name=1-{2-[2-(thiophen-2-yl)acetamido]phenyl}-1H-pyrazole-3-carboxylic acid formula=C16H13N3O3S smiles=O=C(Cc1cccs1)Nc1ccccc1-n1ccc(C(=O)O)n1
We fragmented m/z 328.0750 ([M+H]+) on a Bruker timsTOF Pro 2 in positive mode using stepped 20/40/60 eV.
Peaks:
- major (>30%): 97.0112 [C5H5S+] / 186.0669 [C10H8N3O+] / 204.0776 [C10H10N3O2+]
- moderate (5-30%): 104.0500 [C7H6N+] / 125.0064 [C6H5OS+] / 131.0609 / 141.0453 [C9H5N2+] / 157.0643 / 158.0717 [C9H8N3+]
- minor (<5%): 92.0508 [C6H6N+] / 119.0609 / 133.0774 / 143.0604 [C9H7N2+] / 282.0713 [C15H12N3OS+] / 310.0654 [C16H12N3O2S+]
